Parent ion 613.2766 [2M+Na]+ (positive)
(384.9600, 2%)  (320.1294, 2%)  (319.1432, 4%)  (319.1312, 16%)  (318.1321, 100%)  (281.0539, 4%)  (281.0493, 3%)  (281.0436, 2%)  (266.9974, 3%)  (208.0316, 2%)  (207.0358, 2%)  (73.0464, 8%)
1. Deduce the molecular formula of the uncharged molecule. C16H17N5O
2. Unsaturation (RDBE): 11
3. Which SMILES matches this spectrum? O=c1[nH]nc2ccc(N3CCC(c4ccccc4)CC3)nn12
4. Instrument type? Bruker timsTOF Pro 2
5. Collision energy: 60 eV
6. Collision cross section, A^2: 227.4
